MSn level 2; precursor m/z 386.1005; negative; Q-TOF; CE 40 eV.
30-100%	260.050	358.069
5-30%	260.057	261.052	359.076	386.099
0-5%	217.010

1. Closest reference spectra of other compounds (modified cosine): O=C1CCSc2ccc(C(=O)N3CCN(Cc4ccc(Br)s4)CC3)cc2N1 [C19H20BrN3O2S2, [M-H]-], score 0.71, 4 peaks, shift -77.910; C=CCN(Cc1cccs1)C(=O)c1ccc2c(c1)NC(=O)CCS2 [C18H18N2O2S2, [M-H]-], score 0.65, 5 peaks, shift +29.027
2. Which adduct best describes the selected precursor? [M-H]-
3. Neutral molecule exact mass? 387.1075
4. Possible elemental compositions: C19H21N3O2S2 (+0.7 ppm), C11H23ClN5O6P (+0.8 ppm), C10H22ClN7O5S (-3.6 ppm), C11H20ClF2N7O2S (+5.7 ppm), C16H22F5NS2 (-9.3 ppm); 137 CHNOPSFCl formulas within 10 ppm
5. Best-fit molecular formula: C19H21N3O2S2
6. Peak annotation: 358.069 C17H16N3O2S2-, 260.050 C12H10N3O2S-
7. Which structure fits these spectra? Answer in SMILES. O=C1CCSc2ccc(C(=O)N3CCN(Cc4cccs4)CC3)cc2N1
